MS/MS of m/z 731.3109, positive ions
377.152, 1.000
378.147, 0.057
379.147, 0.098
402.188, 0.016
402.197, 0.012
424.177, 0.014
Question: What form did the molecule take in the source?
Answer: [2M+Na]+
Question: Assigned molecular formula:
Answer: C17H26N2O4S
Question: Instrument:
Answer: Bruker timsTOF Pro 2
Question: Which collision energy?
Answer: 40 eV
Question: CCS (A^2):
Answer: 275.4
